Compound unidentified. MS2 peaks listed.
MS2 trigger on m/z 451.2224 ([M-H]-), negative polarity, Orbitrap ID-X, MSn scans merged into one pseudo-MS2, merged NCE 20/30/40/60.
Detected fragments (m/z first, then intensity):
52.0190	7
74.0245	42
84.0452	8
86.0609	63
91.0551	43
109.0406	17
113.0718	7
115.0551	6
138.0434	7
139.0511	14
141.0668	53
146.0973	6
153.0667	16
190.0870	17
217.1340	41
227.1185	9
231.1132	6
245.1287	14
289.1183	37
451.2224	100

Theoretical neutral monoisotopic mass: 452.2311. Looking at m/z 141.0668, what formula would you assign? C6H9N2O2-. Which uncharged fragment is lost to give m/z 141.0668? C20H22O3. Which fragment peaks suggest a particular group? 74.0245 = glycinate. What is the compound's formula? C26H32N2O5. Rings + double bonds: 12. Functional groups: carboxylic acid, ester, amide, secondary amine, benzene ring. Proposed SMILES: C1c2ccccc2CC1N(CC(=O)O)C(=O)C(C)NC(CCc1ccccc1)C(=O)OCC. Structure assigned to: Delapril.
